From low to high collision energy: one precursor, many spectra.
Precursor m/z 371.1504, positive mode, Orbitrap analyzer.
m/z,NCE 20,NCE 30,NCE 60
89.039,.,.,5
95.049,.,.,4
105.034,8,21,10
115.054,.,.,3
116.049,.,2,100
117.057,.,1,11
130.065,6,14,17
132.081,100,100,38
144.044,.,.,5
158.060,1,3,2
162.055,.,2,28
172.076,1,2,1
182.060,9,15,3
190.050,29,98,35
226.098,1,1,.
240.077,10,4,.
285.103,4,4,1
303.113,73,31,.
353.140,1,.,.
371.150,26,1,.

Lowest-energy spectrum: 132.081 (C9H10N+) on top. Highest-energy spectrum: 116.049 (C8H6N+) on top.
ADDUCT: [M+H]+
FRAGMENTS: 303.113 C19H15N2O2+; 132.081 C9H10N+; 130.065 C9H8N+; 117.057 C8H7N+; 116.049 C8H6N+
FORMULA: C22H18N4O2
SMILES: O=C(c1coc(-c2ccccc2)n1)N1CC(n2cccn2)Cc2ccccc21
